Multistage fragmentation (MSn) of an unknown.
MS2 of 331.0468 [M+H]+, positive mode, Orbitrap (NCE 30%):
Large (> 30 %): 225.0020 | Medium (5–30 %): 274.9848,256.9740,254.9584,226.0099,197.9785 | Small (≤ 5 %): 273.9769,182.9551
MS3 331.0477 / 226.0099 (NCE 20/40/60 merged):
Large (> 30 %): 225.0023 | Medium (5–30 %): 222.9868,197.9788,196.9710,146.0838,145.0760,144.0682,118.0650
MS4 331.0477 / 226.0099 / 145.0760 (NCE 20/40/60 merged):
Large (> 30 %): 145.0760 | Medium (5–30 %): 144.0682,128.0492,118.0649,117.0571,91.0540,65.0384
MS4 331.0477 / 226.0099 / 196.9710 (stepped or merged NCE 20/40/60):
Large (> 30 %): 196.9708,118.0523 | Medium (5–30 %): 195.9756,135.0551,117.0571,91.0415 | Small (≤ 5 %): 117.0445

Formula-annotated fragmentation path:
C13H20BrN2OS+, minus C4H9OS gives C9H11BrN2+, minus BrH2 gives C9H9N2+
C13H20BrN2OS+, minus C4H9OS gives C9H11BrN2+, minus C2H5 gives C7H6BrN2+
Which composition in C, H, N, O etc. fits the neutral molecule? C13H19BrN2OS. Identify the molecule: 3-bromo-5-((S)-1-((S)-tert-butylsulfinyl)pyrrolidin-2-yl)pyridine. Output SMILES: CC(C)(C)[S+]([O-])N1CCCC1c1cncc(Br)c1.
